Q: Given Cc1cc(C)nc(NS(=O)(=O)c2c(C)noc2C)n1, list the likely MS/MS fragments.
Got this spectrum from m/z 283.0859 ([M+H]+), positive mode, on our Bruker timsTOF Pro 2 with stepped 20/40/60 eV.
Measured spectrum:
major (30-100%): 186.0335 [C6H8N3O2S+] / 283.0855 [C11H15N4O3S+] | moderate (5-30%): 81.0449 / 95.0603 [C5H7N2+] / 96.0681 / 98.0599 [C5H8NO+] / 107.0601 [C6H7N2+] / 117.9961 [C3H4NO2S+] / 122.0715 [C6H8N3+] / 123.0791 / 124.0872 [C6H10N3+] / 188.0286 | minor (0-5%): 67.0295 / 80.0492 [C5H6N+] / 136.0871 / 160.0053 [C5H6NO3S+] / 170.0388 [C6H8N3OS+]
CCS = 159.3
